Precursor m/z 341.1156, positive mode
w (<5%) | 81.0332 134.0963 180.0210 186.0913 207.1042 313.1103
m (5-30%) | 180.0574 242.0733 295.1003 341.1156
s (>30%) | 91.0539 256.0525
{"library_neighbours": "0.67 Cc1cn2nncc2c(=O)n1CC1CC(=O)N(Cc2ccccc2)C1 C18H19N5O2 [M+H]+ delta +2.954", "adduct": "[M+H]+", "formula": "C18H17ClN4O", "fragments": "91.0539 C7H7+", "diagnostic_ions": "91.0539 = benzyl/tropylium", "smiles": "CCN(Cc1ccccc1)C(=O)c1cn(-c2ccccc2Cl)nn1", "name": "N-benzyl-1-(2-chlorophenyl)-N-ethyl-1H-1,2,3-triazole-4-carboxamide", "instrument": "Orbitrap ID-X", "collision_energy": "20% (normalized)"}
